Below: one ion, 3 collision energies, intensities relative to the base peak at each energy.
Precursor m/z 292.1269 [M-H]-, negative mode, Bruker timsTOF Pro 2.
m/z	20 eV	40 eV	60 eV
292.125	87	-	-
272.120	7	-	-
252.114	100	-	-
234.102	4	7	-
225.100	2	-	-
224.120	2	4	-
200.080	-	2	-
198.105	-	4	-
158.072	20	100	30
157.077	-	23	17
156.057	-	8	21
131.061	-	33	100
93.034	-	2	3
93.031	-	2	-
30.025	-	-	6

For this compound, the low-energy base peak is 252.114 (C15H14N3O-) and the high-energy base peak is 131.061 (C8H7N2-).
Fragments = 252.114 C15H14N3O-; 158.072 C9H8N3-; 157.077 C10H9N2-; 156.057 C9H6N3-; 131.061 C8H7N2-
Formula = C15H17F2N3O
Name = rac-(1R,6S)-2,2-difluoro-6-[(6-methylquinazolin-4-yl)amino]cyclohexan-1-ol
Smiles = Cc1ccc2ncnc(NC3CCCC(F)(F)C3O)c2c1
